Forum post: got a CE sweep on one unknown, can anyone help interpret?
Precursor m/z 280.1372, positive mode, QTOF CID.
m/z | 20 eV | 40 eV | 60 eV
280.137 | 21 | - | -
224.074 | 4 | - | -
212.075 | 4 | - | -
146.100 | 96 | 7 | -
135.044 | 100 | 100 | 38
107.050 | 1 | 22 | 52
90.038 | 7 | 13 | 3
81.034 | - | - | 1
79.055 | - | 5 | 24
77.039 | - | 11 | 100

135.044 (C8H7O2+) is most intense at low collision energy but is overtaken by 77.039 (C6H5+) at high collision energy.
Question: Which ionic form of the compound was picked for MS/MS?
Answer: [M+H]+
Question: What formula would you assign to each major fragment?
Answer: 146.100 C7H16NS+, 135.044 C8H7O2+, 107.050 C7H7O+, 90.038 C3H8NS+, 79.055 C6H7+, 77.039 C6H5+
Question: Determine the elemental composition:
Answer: C15H21NO2S
Question: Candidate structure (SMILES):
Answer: Cc1ccc(O)c(C(=O)N2CCSC(C)(C)CC2)c1
